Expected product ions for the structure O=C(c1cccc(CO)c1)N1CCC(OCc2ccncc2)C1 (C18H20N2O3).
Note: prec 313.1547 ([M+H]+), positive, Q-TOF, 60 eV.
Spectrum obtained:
Strong (> 30 %): 89.039 [C7H5+]
Medium (5–30 %): 77.039 [C6H5+], 91.055 [C7H7+], 105.034 [C7H5O+], 107.050 [C7H7O+], 108.045 [C6H6NO+], 135.045 [C8H7O2+]
Weak (≤ 5 %): 80.050 [C5H6N+], 92.050 [C6H6N+], 93.058 [C6H7N+], 110.060 [C6H8NO+], 116.050 [C8H6N+], 119.049 [C8H7O+], 134.060 [C8H8NO+]
CCS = 165.2
